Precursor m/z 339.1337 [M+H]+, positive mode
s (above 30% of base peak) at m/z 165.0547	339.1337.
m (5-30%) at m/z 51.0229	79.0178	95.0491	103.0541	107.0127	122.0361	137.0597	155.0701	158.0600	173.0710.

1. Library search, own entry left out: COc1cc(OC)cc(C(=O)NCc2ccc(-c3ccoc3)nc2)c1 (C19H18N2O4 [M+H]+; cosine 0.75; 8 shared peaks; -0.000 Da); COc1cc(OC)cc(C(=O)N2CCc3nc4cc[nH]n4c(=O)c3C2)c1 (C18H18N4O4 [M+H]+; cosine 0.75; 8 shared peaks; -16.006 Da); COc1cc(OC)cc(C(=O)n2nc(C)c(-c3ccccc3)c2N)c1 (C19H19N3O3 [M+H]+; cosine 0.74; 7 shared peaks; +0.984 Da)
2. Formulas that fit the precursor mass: C17H20F2N2OS (-0.1 ppm), C19H18N2O4 (-0.7 ppm), C19H24ClFS (-2.1 ppm); 35 CHNOPSFCl formulas within 5 ppm
3. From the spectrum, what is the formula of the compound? C19H18N2O4
4. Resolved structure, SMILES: COc1cc(OC)cc(C(=O)NCc2cncc(-c3ccco3)c2)c1
5. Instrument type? Orbitrap ID-X, MSn scans merged into one pseudo-MS2
6. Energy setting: stepped or merged NCE 20/40/45/60
